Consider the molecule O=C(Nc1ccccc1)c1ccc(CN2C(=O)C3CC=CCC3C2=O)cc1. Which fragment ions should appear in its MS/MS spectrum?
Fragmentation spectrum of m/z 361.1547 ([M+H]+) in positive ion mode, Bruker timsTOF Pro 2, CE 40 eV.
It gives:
|| m/z || intensity || Ion ||
|| 79.0545 || 65 || C6H7+ ||
|| 91.0546 || 50 || C7H7+ ||
|| 118.0419 || 273 || C8H6O+ ||
|| 146.0608 || 49 || C9H8NO+ ||
|| 182.0973 || 248 || C13H12N+ ||
|| 210.0920 || 199 || C14H12NO+ ||
|| 214.0505 || 110 || C12H8NO3+ ||
|| 268.0975 || 1000 || C16H14NO3+ ||
